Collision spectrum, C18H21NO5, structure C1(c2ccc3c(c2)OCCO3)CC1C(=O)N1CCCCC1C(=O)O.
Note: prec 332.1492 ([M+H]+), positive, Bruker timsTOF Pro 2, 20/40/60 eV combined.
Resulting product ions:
203.071:100 C12H11O3+
175.076:64 C11H11O2+
332.150:42 C18H22NO5+
130.087:30 C6H12NO2+
131.050:29 C9H7O+
103.055:23 C8H7+
84.081:20 C5H10N+
185.060:16 C12H9O2+
119.050:12 C8H7O+
147.045:7 C9H7O2+
160.052:6 C10H8O2+
149.060:6 C9H9O2+
91.055:5 C7H7+
128.069:3
159.045:3 C10H7O2+
77.039:3 C6H5+
CCS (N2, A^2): 180.4
